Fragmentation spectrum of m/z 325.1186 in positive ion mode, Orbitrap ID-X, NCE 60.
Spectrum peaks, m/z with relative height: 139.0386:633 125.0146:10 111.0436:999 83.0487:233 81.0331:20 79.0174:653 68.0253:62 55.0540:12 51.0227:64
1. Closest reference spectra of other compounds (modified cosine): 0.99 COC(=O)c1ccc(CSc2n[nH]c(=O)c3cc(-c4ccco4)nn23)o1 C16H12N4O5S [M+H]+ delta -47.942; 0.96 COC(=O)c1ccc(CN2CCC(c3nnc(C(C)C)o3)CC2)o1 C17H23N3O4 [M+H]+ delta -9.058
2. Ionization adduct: [M+H]+
3. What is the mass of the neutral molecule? 324.1110
4. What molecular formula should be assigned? C18H16N2O4
5. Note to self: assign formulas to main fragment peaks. 139.0386 C7H7O3+; 111.0436 C6H7O2+; 83.0487 C5H7O+; 79.0174 C5H3O+; 68.0253 C4H4O+; 51.0227 C4H3+
6. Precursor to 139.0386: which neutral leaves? C11H10N2O
7. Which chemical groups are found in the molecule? ester, methoxy, benzene ring, furan, pyrimidine
8. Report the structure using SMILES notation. c1(C)ccc(-c2cc(=O)n(Cc3ccc(C(=O)OC)o3)cn2)cc1
